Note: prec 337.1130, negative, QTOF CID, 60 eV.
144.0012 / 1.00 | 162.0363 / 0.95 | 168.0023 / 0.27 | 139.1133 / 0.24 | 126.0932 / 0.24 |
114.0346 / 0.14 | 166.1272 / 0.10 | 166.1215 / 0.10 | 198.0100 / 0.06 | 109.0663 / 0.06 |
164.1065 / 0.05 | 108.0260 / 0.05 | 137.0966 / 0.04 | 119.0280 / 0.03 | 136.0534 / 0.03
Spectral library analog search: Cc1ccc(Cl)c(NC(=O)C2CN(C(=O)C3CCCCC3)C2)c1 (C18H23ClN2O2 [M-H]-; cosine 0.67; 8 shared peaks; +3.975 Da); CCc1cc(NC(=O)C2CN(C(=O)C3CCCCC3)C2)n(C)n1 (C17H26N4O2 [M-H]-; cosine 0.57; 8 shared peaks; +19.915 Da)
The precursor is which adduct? [M-H]-
Possible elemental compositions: C17H20ClFN2O2 (+1.6 ppm), C11H15FN10S (+5.0 ppm), C19H19N2O2P (+5.5 ppm), C9H21F3N4O4S (-9.7 ppm); 69 CHNOPSFCl formulas within 10 ppm
Anyone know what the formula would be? C17H20ClFN2O2
What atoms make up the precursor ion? C17H19ClFN2O2-
MS2 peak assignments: 168.0023 C8H4ClFN-, 162.0363 C9H5FNO-, 144.0012 C6H4ClFN-
Translate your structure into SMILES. O=C(Nc1cccc(F)c1Cl)C1CN(C(=O)C2CCCCC2)C1
Compound: N-(2-chloro-3-fluorophenyl)-1-cyclohexanecarbonylazetidine-3-carboxamide
